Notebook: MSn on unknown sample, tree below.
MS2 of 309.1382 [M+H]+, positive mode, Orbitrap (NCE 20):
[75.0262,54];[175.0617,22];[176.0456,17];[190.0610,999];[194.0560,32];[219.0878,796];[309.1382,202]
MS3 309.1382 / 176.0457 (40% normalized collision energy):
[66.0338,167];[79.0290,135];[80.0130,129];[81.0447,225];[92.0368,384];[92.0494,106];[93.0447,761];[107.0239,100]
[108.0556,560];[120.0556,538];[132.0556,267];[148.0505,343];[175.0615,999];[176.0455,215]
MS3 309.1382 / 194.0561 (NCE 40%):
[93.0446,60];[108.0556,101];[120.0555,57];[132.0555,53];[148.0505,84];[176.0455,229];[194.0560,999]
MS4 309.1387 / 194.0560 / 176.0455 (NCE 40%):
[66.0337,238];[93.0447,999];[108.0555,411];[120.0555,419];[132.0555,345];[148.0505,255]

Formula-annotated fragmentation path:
C14H21N4O2S+, minus C6H15NS gives C8H6N3O2+
- What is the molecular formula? C14H20N4O2S
- Please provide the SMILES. COc1c(C(=O)NCCSC(C)C)cnc2c1cnn2C
